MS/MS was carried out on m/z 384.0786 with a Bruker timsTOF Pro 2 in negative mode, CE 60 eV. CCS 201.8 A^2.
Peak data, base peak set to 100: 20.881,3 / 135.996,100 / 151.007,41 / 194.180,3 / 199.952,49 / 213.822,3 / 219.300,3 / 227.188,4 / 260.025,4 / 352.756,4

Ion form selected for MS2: [M-H]-. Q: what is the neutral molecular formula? C16H20ClN3O4S. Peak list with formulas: 135.996 C7H3ClN-. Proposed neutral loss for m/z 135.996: C9H16N2O4S. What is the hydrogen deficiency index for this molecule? 8. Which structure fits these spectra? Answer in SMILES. CCN(CC(=O)O)C1CCN(S(=O)(=O)c2ccc(Cl)cc2C#N)CC1.
